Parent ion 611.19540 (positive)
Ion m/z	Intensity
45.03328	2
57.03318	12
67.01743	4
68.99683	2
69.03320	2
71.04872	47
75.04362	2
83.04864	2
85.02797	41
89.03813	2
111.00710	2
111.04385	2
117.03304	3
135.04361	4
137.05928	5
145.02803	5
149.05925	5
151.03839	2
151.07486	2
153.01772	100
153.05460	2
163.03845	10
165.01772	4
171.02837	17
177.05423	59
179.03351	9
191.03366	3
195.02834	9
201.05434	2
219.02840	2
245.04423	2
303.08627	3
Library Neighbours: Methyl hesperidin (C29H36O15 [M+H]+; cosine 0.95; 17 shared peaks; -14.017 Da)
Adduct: [M+H]+
Neutral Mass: 610.1898
Formula: C28H34O15
Rdbe: 12
Class: Flavonoids / Flavonoid glycosides
Np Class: Shikimates and Phenylpropanoids / Flavonoids
Smiles: COc1ccc(C2CC(=O)c3c(O)cc(OC4OC(COC5OC(C)C(O)C(O)C5O)C(O)C(O)C4O)cc3O2)cc1O
Name: hesperidin
Main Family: Rutaceae
Instrument: Orbitrap ID-X
Collision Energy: NCE 60%
